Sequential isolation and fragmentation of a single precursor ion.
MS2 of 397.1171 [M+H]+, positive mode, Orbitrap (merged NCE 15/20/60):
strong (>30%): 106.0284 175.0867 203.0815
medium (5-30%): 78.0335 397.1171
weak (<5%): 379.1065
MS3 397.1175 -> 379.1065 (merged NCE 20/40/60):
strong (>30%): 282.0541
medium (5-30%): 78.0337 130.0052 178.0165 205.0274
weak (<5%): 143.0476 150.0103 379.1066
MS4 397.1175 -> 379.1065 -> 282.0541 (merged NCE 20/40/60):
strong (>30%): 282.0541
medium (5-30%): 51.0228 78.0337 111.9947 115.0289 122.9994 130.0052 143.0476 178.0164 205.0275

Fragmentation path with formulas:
C19H18ClN6O2+ -(H2O)-> C19H16ClN6O+ -(C5H7NO)-> C14H9ClN5+
What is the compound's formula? C19H17ClN6O2
Canonical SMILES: O=C(Nc1ccn(-c2ncccc2Cl)n1)C1CCCN1C(=O)c1ccncc1
